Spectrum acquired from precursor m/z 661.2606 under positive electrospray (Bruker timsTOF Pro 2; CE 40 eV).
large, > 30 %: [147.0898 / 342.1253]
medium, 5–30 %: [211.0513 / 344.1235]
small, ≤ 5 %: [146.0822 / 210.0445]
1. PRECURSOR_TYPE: [2M+Na]+
2. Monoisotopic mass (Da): 319.1354
3. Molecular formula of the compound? C16H21N3O2S
4. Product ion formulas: 211.0513 C7H12N2NaO2S+, 147.0898 C7H12N2Na+
5. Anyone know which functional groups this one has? aniline nitrogen; sulfonamide; benzene ring; imidazole
6. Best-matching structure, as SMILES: Cc1cccc2c1N(S(=O)(=O)c1cn(CC(C)C)cn1)CC2
